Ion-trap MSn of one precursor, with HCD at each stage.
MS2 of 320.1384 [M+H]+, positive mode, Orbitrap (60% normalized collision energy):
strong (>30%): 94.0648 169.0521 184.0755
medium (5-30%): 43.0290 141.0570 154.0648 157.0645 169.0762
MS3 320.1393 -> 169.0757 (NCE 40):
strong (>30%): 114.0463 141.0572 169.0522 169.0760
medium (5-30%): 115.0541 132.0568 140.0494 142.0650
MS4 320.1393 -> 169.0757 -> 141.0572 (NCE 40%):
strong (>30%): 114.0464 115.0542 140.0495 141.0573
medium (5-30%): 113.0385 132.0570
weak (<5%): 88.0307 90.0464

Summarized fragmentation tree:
C19H18N3O2+ -(C8H9NO2)-> C11H9N2+ -(CH2N)-> C10H7N+
Formula: C19H17N3O2
Smiles: c1ccc2ccc(OC)c(C=NNC(=O)Nc3ccccc3)c2c1
Name: 2-methoxy-1-naphthaldehyde N-phenylsemicarbazone
